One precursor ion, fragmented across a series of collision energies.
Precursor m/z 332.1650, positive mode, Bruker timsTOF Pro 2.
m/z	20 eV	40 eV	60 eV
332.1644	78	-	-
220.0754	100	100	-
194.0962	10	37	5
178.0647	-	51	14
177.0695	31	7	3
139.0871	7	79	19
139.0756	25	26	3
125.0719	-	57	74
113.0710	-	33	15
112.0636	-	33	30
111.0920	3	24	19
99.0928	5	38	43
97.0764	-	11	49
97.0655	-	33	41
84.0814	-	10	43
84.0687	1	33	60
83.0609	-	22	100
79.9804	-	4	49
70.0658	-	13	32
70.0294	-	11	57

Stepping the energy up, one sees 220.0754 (C7H14N3O3S+) lose its lead to 83.0609 (C4H7N2+).
What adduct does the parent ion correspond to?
[M+H]+
What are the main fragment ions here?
220.0754 C7H14N3O3S+, 178.0647 C5H12N3O2S+, 177.0695 C6H13N2O2S+, 139.0871 C7H11N2O+, 139.0756 C8H11O2+, 125.0719 C6H9N2O+, 113.0710 C5H9N2O+, 112.0636 C5H8N2O+
Neutral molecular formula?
C14H25N3O4S
Suggested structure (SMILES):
C=C(C)C1OCCC1C(=O)N1CCN(CCS(N)(=O)=O)CC1
